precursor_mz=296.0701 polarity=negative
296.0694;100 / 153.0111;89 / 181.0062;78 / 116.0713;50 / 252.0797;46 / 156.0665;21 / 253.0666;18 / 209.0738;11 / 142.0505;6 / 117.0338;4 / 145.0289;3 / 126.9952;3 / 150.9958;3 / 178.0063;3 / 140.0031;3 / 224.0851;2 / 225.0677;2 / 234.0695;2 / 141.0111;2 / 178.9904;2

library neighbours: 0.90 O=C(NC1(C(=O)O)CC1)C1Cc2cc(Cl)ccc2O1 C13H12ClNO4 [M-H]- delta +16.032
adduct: [M-H]-
formula: C14H16ClNO4
fragments: 252.0797 C13H15ClNO2-, 181.0062 C9H6ClO2-, 156.0665 C7H10NO3-, 153.0111 C8H6ClO-, 116.0713 C5H10NO2-
smiles: CC(C)C(NC(=O)C1Cc2cc(Cl)ccc2O1)C(=O)O
instrument: Bruker timsTOF Pro 2
collision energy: stepped 20/40/60 eV
ccs: 173.2
